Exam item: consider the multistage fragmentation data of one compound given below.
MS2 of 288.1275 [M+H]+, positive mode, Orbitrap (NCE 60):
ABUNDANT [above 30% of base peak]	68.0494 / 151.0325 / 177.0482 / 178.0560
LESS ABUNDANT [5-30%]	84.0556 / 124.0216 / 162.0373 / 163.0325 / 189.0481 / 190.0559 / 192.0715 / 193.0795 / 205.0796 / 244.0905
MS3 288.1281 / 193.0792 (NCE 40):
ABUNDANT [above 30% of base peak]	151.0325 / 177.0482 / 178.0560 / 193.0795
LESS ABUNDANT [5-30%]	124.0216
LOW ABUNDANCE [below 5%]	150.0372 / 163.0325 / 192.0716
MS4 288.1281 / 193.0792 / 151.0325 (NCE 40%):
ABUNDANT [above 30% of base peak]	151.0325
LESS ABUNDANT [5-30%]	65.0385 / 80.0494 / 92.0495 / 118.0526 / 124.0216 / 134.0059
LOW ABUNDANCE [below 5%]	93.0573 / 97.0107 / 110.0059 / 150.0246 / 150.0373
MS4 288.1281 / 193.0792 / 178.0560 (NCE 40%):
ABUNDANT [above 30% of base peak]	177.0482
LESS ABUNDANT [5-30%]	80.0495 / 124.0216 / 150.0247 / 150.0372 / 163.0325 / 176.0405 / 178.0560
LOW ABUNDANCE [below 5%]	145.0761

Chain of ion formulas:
C14H18N5S+, minus C4H5N3 gives C10H13N2S+, minus C3H6 gives C7H7N2S+
C14H18N5S+, minus C4H5N3 gives C10H13N2S+, minus CH3 gives C9H10N2S+
Question: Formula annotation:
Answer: C14H17N5S
Question: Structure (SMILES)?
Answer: CC(C)c1nc2ccc(NCc3cnnn3C)cc2s1
